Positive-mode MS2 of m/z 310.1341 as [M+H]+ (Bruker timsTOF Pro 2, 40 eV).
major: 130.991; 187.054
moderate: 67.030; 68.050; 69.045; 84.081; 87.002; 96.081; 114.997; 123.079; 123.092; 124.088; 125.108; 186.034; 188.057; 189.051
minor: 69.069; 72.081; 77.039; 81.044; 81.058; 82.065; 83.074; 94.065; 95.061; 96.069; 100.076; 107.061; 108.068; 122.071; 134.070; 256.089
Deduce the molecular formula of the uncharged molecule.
C13H19N5O2S
Which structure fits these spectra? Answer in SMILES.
Cc1cc(C)nc(NS(=O)(=O)c2cn(CC(C)C)cn2)n1
